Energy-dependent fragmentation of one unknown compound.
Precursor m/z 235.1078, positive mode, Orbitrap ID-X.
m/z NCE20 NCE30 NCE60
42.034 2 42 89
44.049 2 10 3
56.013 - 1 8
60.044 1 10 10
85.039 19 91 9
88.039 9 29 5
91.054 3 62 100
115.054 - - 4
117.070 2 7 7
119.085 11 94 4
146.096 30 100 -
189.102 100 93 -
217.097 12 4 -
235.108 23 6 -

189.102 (C11H13N2O+) rules the low-energy spectrum, and 91.054 (C7H7+) rules the high-energy one.
{"adduct": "[M+H]+", "formula": "C12H14N2O3", "smiles": "O=C(O)CN1CCC(c2ccccc2)NC1=O"}
